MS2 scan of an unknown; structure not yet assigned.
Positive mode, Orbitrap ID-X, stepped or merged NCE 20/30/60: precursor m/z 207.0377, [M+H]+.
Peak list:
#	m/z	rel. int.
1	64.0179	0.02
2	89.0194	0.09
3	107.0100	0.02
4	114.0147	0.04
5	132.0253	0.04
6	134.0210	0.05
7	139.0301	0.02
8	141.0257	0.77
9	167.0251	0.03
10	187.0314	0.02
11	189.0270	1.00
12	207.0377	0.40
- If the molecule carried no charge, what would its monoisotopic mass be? 206.0303
- Formula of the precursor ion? C7H6F3N2O2+
- Dominant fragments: 189.0270 C7H4F3N2O+; 167.0251 C7H4FN2O2+; 141.0257 C6H3F2N2+
- Looking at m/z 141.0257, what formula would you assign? C6H3F2N2+
- Neutral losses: H2O (water) to 189.0270
- Formula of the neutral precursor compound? C7H5F3N2O2
- What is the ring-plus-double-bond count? 5
- Which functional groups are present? carboxylic acid; aniline nitrogen; pyridine; trifluoromethyl
- Resolved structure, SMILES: Nc1nccc(C(F)(F)F)c1C(=O)O
- Annotated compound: 2-AMINO-4-(TRIFLUOROMETHYL)NICOTINIC ACID
